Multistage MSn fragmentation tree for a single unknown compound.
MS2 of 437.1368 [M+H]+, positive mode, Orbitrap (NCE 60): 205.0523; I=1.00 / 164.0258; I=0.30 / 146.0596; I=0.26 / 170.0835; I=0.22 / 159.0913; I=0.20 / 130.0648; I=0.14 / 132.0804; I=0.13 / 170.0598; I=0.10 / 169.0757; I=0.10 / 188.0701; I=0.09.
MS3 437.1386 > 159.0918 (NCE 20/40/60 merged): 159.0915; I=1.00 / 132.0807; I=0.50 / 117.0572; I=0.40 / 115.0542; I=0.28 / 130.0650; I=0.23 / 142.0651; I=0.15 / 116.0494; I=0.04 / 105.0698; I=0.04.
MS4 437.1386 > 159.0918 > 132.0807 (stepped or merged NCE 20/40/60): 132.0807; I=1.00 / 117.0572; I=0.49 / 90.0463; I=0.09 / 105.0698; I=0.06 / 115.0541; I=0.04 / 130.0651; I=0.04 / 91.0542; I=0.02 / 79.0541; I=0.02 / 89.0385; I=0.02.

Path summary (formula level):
C23H22ClN4O3+ -(C13H11ClN2O3)-> C10H11N2+ -(CHN)-> C9H10N+
Q: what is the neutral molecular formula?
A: C23H21ClN4O3
Q: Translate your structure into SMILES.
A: c12ccccc1c(CC(NC(=O)Cc1c(-c3ccc(Cl)cc3)n[nH]c1C)C(=O)O)c[nH]2
